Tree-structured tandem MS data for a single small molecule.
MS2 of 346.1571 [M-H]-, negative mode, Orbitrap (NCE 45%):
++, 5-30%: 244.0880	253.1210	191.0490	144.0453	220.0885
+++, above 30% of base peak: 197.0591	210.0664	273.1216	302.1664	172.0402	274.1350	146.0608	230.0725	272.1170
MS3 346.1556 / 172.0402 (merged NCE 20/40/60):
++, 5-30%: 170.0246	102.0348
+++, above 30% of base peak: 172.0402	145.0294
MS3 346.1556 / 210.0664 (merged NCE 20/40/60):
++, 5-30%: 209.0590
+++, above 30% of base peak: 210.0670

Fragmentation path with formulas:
C18H21FN3O3-, minus C6H13FO2 gives C12H8N3O-
Formula: C18H22FN3O3
Class: Organoheterocyclic compounds > Quinolines and derivatives > Quinoline carboxylic acids
Smiles: CCn1cc(C(=O)O)c(=O)c2c(N)c(F)c(NC3CCCCC3)cc21
